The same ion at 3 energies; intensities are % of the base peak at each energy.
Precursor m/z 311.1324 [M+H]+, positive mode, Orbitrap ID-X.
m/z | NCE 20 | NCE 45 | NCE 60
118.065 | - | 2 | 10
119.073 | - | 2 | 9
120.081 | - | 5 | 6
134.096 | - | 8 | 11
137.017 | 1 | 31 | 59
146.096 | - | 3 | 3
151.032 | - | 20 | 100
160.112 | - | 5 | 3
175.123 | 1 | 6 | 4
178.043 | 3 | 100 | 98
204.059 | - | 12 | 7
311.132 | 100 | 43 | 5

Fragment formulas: 204.059 C10H10N3S+; 178.043 C8H8N3S+; 137.017 C6H5N2S+; 134.096 C9H12N+; 118.065 C8H8N+
Write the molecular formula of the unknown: C17H18N4S
Proposed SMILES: Cc1cccc(N2CCN(c3ncnc4ccsc34)CC2)c1
What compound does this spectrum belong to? 1-(3-methylphenyl)-4-{thieno[3,2-d]pyrimidin-4-yl}piperazine
